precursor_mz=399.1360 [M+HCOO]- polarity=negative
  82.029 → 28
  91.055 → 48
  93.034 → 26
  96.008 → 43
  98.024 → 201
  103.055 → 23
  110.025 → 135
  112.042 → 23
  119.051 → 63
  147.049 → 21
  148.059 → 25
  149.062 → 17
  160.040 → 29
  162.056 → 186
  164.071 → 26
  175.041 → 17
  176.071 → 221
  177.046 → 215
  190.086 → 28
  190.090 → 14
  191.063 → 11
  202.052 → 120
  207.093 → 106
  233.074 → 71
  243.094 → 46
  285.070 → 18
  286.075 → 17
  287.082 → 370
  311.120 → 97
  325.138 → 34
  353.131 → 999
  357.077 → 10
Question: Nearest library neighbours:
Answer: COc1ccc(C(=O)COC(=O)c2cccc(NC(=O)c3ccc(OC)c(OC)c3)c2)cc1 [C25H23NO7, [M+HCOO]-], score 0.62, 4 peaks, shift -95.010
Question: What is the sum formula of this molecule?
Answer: C20H19FN2O3
Question: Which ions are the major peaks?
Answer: 353.131 C20H18FN2O3-, 287.082 C18H11N2O2-, 202.052 C11H8NO3-, 177.046 C9H6FN2O-, 176.071 C10H10NO2-, 162.056 C9H8NO2-, 110.025 C5H4NO2-, 98.024 C4H4NO2-
Question: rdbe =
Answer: 12
Question: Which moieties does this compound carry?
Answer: amide; imide; benzene ring; aryl fluoride
Question: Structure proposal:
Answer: O=C(CN1C(=O)C2C3C=CC(C3)C2C1=O)NC1(c2ccc(F)cc2)CC1
Question: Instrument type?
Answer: Bruker timsTOF Pro 2
Question: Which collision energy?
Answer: 40 eV
Question: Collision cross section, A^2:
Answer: 192.6
